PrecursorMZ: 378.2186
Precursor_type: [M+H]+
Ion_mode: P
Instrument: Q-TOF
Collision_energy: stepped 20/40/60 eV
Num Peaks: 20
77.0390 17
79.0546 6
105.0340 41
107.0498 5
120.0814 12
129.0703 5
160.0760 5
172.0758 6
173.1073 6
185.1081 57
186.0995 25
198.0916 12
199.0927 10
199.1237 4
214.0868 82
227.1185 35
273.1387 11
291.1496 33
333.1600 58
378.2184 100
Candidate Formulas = C23H27N3O2 (+2.6 ppm), C15H32ClN7S (-4.0 ppm), C12H27N9O5 (-5.8 ppm), C16H32FN5S2 (+8.0 ppm); 43 CHNOPSFCl formulas within 10 ppm
Formula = C23H27N3O2
Diagnostic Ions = 77.0390 = phenyl
Groups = amide, tertiary amine, benzene ring
Smiles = Cc1cc(CN(C)C)cc(NC(=O)CCCc2ncc(-c3ccccc3)o2)c1
Name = N-{3-[(dimethylamino)methyl]-5-methylphenyl}-4-(5-phenyl-1,3-oxazol-2-yl)butanamide
